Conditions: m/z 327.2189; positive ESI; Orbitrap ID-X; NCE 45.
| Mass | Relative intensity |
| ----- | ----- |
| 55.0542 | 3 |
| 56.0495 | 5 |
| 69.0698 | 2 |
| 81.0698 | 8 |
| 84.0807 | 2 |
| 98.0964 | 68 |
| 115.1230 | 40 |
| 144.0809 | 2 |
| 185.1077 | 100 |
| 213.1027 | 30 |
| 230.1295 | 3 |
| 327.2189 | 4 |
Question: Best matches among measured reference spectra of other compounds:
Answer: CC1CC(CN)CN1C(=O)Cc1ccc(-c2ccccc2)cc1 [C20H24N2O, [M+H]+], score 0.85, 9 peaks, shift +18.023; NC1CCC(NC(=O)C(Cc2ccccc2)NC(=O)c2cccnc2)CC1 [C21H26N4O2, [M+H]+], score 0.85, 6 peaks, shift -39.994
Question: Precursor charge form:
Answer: [M+H]+
Question: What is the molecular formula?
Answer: C19H26N4O
Question: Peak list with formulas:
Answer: 230.1295 C13H16N3O+, 213.1027 C13H13N2O+, 185.1077 C12H13N2+, 115.1230 C6H15N2+, 98.0964 C6H12N+, 81.0698 C6H9+, 56.0495 C3H6N+, 55.0542 C4H7+
Question: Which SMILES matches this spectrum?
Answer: Cc1cc(C)n(-c2ccc(CC(=O)N3CC(CN)CC3C)cc2)n1
